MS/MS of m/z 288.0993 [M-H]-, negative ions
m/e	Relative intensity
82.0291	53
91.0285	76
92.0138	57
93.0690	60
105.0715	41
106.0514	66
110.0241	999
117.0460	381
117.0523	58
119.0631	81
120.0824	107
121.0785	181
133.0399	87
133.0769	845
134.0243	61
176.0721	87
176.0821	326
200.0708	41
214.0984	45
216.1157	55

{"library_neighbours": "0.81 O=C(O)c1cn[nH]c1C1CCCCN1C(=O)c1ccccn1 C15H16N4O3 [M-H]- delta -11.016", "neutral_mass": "289.1063", "formula": "C14H15N3O4", "fragments": "176.0821 C9H10N3O-; 176.0721 C10H10NO2-; 133.0769 C8H9N2-; 133.0399 C7H5N2O-; 121.0785 C7H9N2-; 120.0824 C8H10N-; 117.0460 C7H5N2-; 110.0241 C5H4NO2-", "groups": "carboxylic acid; amide; piperidine; furan; pyrazole", "smiles": "O=C(O)c1cn[nH]c1C1CCCCN1C(=O)c1ccoc1", "instrument": "Bruker timsTOF Pro 2", "collision_energy": "40 eV", "ccs": "163.9"}
